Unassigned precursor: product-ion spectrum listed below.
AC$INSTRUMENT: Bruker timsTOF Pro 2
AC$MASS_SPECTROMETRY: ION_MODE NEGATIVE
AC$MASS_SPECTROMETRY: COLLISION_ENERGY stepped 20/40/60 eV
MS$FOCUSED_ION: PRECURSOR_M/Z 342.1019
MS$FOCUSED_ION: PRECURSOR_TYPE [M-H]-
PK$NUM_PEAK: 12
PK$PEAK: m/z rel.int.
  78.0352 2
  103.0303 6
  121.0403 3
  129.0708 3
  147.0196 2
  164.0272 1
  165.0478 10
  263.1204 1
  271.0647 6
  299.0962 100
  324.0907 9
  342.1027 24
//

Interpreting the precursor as [M-H]- gives M = 342.1019 + 1.0073, i.e. 343.1092 Da.
Accurate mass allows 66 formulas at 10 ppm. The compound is C18H18ClN3O2 (+1.2 ppm, 11 rings plus double bonds).
Identify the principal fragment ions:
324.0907 C18H15ClN3O-, loss of water (H2O)
299.0962 C17H16ClN2O-, loss of isocyanic acid (CHNO)
271.0647 C15H12ClN2O-, loss of C3H5NO
165.0478 C10H10Cl-, loss of C8H7N3O2
103.0303 C6H3N2-, loss of C12H14ClNO2
Everything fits c1(Cl)ccc(C2(CNC(=O)c3cccnc3C(N)=O)CCC2)cc1, a C18H18ClN3O2 molecule.
